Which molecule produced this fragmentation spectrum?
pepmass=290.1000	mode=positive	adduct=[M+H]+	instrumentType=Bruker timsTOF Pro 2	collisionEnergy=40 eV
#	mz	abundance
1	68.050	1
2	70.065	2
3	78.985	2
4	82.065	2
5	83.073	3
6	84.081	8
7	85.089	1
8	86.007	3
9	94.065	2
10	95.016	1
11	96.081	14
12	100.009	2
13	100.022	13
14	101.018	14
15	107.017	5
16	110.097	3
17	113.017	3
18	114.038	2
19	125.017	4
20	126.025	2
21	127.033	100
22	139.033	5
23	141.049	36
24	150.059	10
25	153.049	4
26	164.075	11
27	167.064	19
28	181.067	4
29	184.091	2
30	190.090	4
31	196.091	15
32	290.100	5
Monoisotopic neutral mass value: 289.0919
What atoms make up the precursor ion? C11H20N3O2S2+
Top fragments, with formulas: 196.091 C9H14N3S+, 167.064 C8H11N2S+, 164.075 C6H14NO2S+, 141.049 C6H9N2S+, 127.033 C5H7N2S+, 101.018 C3H5N2S+, 100.022 C4H6NS+, 96.081 C6H10N+
Annotation, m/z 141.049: C6H9N2S+
Which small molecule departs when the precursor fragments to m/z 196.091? C2H6O2S
Top-ranked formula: C11H19N3O2S2
From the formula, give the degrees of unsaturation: 4
Anyone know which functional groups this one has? sulfone; tertiary amine; piperazine; thiazole
Any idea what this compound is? 4-(2-methanesulfonylethyl)-2-methyl-1-(1,3-thiazol-2-yl)piperazine
Molecular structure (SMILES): CS(=O)(=O)CCN1CCN(c2nccs2)C(C)C1
